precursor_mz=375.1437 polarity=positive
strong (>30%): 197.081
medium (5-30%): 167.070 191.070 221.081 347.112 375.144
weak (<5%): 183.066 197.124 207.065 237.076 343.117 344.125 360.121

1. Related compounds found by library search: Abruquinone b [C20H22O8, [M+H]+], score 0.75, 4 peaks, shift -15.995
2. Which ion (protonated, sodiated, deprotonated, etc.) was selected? [M+H]+
3. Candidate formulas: C20H22O7 (-0.3 ppm), C11H24FN4O7P (-0.6 ppm), C10H20F2N6O7 (+0.7 ppm), C12H26N2O9S (+1.4 ppm), C17H23FO8 (-3.4 ppm); 54 CHNOPSFCl formulas within 5 ppm
4. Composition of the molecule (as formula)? C20H22O7
5. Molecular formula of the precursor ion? C20H23O7+
6. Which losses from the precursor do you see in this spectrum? C2H4 (ethylene) to 347.112
7. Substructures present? methoxy; benzene ring
8. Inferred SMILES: COc1cc2c(cc1OC)C1Oc3c(cc(OC)c(OC)c3OC)C1CO2
9. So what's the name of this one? 2,3,8,9,10-pentamethoxy-6a,11a-dihydro-6H-[1]benzofuro[3,2-c]chromene
10. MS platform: Orbitrap ID-X
11. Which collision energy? NCE 20
